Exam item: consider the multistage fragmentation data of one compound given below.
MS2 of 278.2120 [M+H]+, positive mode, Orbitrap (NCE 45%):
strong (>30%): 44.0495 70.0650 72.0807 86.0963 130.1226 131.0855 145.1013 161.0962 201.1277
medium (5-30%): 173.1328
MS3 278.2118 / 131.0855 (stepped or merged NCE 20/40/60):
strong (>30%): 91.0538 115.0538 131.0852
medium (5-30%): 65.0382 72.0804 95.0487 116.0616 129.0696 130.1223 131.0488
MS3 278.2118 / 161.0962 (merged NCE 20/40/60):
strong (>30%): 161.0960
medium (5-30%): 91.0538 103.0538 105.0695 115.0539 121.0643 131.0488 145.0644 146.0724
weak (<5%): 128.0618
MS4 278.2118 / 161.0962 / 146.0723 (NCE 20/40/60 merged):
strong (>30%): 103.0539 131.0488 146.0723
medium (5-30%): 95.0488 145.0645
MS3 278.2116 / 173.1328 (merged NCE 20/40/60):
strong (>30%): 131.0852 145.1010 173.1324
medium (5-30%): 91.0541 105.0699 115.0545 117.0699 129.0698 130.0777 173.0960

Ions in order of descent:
C17H28NO2+, minus C7H17NO2 gives C10H11+
C17H28NO2+, minus C6H15NO gives C11H13O+, minus CH3 gives C10H10O+
C17H28NO2+, minus C4H11NO2 gives C13H17+
Which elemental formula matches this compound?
C17H27NO2
Assign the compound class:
Benzenoids / Indanes
Deduced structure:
N(C(C)C)C(C)C(O)COc1ccc(C)c2c1CCC2
What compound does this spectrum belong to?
Zenidolol
